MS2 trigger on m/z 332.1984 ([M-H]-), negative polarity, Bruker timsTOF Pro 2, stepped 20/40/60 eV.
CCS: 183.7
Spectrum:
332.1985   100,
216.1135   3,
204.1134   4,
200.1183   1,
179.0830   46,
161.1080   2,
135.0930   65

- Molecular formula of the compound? C18H27N3O3
- Output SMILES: O=C(c1n[nH]c2c1CCCCC2)N1CCOC(COCC2CC2)C1
